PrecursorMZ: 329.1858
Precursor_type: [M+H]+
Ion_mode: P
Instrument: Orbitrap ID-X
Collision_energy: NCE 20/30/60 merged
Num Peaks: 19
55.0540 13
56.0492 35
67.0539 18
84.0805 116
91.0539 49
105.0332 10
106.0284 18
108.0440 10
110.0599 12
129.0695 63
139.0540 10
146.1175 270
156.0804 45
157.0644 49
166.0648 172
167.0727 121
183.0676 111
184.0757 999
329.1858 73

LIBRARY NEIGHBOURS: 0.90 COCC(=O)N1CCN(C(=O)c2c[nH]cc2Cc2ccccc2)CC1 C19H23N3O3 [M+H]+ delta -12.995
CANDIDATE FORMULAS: C19H24N2O3 (-0.5 ppm), C14H24F4N2O2 (+3.5 ppm), C16H25FN2O4 (-4.0 ppm); 18 CHNOPSFCl formulas within 5 ppm
FORMULA: C19H24N2O3
FRAGMENTS: 184.0757 C12H10NO+; 167.0727 C12H9N+; 166.0648 C12H8N+; 146.1175 C7H16NO2+; 84.0805 C5H10N+
DIAGNOSTIC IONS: 91.0539 = benzyl/tropylium, 84.0805 = tetrahydropyridinium (piperidine type)
SMILES: O=C(c1c[nH]cc1Cc1ccccc1)N1CCC(OCCO)CC1
